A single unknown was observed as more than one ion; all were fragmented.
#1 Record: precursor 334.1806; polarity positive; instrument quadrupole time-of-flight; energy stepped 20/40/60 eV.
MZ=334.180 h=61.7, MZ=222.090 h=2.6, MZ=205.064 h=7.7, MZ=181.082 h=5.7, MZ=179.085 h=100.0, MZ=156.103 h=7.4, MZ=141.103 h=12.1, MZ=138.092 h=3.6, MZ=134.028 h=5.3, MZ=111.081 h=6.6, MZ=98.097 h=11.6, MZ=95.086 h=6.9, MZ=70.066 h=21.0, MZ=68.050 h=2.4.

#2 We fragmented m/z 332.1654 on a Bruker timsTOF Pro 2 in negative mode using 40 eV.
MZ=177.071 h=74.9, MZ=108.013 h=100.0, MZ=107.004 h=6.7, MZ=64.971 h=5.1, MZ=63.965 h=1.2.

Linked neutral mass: 333.1733 from 334.1806 as [M+H]+; 333.1727 from 332.1654 as [M-H]-
What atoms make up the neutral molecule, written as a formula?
C14H27N3O4S
Major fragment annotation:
from the [M-H]- precursor, 108.013 C2H6NO2S-, 107.004 C2H5NO2S-, 64.971 HO2S-
Structural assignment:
C1CCOC(CCNC(=O)N2CCC(S(=O)(=O)NCC)C2)C1
Best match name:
3-(ethylsulfamoyl)-N-[2-(oxan-2-yl)ethyl]pyrrolidine-1-carboxamide
